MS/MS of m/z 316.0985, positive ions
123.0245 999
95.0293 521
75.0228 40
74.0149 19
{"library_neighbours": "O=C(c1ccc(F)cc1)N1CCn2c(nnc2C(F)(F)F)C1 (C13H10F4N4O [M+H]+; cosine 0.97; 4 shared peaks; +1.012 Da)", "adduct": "[M+H]+", "formula": "C17H14FNO4", "groups": "ester; amide; methoxy; benzene ring; aryl fluoride", "smiles": "COC(=O)C1CN(C(=O)c2cccc(F)c2)c2ccccc2O1", "instrument": "Bruker timsTOF Pro 2", "collision_energy": "40 eV", "ccs": "163.8"}
